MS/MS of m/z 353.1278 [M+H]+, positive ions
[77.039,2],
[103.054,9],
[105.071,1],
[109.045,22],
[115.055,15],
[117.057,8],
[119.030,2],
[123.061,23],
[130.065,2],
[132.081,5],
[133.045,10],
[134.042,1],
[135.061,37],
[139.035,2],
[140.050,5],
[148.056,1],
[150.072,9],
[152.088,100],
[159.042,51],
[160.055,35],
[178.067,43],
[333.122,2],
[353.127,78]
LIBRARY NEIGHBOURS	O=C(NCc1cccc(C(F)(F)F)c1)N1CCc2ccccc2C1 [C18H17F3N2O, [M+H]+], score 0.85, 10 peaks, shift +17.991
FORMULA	C18H16F4N2O
PRECURSOR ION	C18H17F4N2O+
RDBE	10
GROUPS	urea; benzene ring; trifluoromethyl; aryl fluoride
SMILES	O=C(NCc1cccc(C(F)(F)F)c1)N1CCc2c(F)cccc2C1
INSTRUMENT	Bruker timsTOF Pro 2
COLLISION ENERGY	stepped 20/40/60 eV
CCS	180.2
